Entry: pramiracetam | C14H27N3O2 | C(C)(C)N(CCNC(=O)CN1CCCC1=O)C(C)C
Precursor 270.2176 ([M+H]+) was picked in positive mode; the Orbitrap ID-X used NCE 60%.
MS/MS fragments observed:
169.097(4) [C8H13N2O2+] 98.060(100) [C5H8NO+] 86.096(3) [C5H12N+] 70.065(23) [C4H8N+] 69.033(5) [C4H5O+] 44.049(3) [C2H6N+]
